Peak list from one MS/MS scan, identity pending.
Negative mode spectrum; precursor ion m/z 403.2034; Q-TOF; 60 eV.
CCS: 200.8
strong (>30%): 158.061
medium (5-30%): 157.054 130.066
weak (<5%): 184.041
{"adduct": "[M-H]-", "formula": "C25H28N2O3", "groups": "amide; alcohol; benzene ring; pyridine", "smiles": "O=C(Cc1cc2ccccc2[nH]c1=O)NC(c1ccccc1)C1(CO)CCCCC1"}
